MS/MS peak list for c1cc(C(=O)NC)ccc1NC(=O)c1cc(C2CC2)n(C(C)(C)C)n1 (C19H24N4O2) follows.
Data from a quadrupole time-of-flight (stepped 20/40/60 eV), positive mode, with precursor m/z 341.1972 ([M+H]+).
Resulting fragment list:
Minor [below 5%]: 121.029 191.119 | Intermediate [5-30%]: 77.040 120.045 133.077 151.088 228.115 254.094 310.156 | Dominant [above 30% of base peak]: 135.056 285.136 341.199
